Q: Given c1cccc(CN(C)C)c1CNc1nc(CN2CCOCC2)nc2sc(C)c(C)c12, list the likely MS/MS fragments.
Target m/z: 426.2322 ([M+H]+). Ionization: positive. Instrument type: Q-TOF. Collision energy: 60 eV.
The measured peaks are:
big peaks (30-100%): 177.0487; 105.0702
mid-size peaks (5-30%): 296.1221; 294.1070; 279.0829; 278.0754; 150.0379; 148.1128; 120.0815; 118.0656; 103.0544; 100.0760; 79.0542; 77.0388
small peaks (0-5%): 282.1061; 280.0883; 192.0596; 179.0461; 117.0577; 91.0542
